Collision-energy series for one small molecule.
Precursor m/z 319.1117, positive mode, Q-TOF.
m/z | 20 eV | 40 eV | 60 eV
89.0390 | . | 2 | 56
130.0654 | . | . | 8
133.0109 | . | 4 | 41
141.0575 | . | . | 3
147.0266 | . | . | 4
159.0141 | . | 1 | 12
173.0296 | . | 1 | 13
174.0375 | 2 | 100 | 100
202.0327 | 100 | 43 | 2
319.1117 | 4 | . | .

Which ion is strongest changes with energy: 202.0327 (C11H8NOS+) at the low end, 174.0375 (C10H8NS+) at the high end.
Ionization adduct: [M+H]+. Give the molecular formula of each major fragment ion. 202.0327 C11H8NOS+; 174.0375 C10H8NS+; 173.0296 C10H7NS+; 159.0141 C9H5NS+; 89.0390 C7H5+. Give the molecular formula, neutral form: C16H18N2O3S. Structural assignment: c1(C(=O)N(C)C(C)C(=O)OC)cccc(-c2csc(C)n2)c1. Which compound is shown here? methyl 2-{N-methyl-1-[3-(2-methyl-1,3-thiazol-4-yl)phenyl]formamido}propanoate.
